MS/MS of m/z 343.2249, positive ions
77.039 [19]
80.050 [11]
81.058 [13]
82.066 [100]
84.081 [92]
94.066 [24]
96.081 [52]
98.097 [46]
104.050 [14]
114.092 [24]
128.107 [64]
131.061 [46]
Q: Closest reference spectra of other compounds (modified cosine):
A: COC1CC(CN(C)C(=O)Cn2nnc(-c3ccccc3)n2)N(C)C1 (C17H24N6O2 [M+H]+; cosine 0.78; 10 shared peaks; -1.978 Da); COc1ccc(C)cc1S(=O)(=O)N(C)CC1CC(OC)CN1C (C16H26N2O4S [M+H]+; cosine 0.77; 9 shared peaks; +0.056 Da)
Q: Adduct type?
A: [M+H]+
Q: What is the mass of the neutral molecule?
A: 342.2168
Q: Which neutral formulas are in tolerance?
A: C18H26N6O (+2.4 ppm), C22H30O3 (-5.5 ppm), C17H30N2O5 (+6.3 ppm), C17H33F3OS (-8.2 ppm); 25 CHNOPSFCl formulas within 10 ppm
Q: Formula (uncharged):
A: C18H26N6O
Q: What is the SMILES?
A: N1(Cc2nnnn2-c2ccccc2)CC(OC)CC1CN1CCCC1
Q: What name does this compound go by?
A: 5-{[(2S,4S)-4-methoxy-2-[(pyrrolidin-1-yl)methyl]pyrrolidin-1-yl]methyl}-1-phenyl-1H-1,2,3,4-tetrazole
Q: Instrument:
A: Bruker timsTOF Pro 2
Q: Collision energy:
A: 60 eV
Q: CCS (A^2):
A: 183.4
